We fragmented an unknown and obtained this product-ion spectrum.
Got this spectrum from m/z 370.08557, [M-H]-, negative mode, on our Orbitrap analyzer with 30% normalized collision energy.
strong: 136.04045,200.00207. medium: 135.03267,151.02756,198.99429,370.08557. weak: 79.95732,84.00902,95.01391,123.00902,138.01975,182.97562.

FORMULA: C18H17N3O4S
SMILES: c1(C(N)=O)cc(S(=O)(=O)Nc2ccc3cc(C4CC4)[nH]c3c2)ccc1O
NAME: CD73-IN-1
